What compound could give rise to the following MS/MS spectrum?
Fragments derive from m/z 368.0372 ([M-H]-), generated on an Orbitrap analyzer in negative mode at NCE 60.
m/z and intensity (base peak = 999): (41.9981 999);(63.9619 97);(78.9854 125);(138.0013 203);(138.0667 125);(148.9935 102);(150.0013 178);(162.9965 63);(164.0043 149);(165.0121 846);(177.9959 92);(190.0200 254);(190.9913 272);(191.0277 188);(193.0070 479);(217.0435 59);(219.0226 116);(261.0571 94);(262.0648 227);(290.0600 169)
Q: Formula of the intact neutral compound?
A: C14H15N3O5S2
Q: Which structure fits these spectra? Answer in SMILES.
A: CS(=O)(=O)N1CCCC1C(=O)Nc1nc2cc3c(cc2s1)OCO3
